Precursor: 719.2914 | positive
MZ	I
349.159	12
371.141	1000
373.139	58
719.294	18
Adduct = [2M+Na]+
Formula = C18H24N2O3S
Precursor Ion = C36H48N4NaO6S2+
Instrument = Bruker timsTOF Pro 2
Collision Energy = 20 eV
Ccs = 259.3
